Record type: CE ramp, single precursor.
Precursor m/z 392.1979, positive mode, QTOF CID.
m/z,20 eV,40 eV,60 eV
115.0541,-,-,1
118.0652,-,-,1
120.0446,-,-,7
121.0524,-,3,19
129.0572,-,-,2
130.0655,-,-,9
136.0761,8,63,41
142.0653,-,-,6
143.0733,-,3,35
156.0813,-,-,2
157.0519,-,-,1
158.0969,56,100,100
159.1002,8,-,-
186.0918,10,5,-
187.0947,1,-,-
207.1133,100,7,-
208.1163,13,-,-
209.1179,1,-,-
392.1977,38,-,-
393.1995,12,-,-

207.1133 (C11H15N2O2+) is most intense at low collision energy but is overtaken by 158.0969 (C11H12N+) at high collision energy.
Question: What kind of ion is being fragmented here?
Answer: [M+H]+
Question: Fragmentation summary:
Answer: 207.1133 C11H15N2O2+; 158.0969 C11H12N+; 143.0733 C10H9N+; 136.0761 C8H10NO+; 121.0524 C7H7NO+
Question: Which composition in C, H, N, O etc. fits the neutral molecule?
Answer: C23H25N3O3
Question: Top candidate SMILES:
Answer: CCc1cccc2c(CC(=O)NC3CCN(c4ccccc4OC)C3=O)c[nH]c12
